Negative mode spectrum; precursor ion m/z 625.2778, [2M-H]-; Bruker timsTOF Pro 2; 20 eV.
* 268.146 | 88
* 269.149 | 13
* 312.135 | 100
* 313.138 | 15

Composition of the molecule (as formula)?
C17H19N3O3
Any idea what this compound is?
2-(3-{4H,5H,6H,7H-pyrazolo[1,5-a]pyridine-3-amido}phenyl)propanoic acid
Structure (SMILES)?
CC(C(=O)O)c1cccc(NC(=O)c2cnn3c2CCCC3)c1
